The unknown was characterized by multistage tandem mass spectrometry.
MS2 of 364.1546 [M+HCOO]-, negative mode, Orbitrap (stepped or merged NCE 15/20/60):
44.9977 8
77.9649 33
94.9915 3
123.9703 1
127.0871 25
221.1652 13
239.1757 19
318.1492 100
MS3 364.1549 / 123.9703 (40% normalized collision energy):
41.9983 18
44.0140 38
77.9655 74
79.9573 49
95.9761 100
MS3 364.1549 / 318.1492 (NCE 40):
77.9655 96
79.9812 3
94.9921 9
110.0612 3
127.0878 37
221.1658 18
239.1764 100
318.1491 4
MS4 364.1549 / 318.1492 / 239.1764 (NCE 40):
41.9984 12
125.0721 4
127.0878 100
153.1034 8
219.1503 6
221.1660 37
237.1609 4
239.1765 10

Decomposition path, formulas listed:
C14H26N3O6S-, minus CH2O2 gives C13H24N3O4S-, minus HNO2S gives C13H23N2O2-
Question: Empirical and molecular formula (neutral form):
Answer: C13H25N3O4S
Question: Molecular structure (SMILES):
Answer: NS(=O)(=O)N1CCC(C(=O)NC2CCC(CO)CC2)CC1
